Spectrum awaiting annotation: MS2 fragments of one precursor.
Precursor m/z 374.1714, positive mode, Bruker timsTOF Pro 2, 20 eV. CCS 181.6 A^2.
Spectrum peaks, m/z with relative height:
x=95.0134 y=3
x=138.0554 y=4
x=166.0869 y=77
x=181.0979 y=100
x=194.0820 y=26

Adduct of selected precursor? [M+H]+. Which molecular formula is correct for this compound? C19H23N3O5. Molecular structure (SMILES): CC(C)C(NC(=O)c1ccco1)C(=O)N1CCN(C(=O)c2ccco2)CC1.
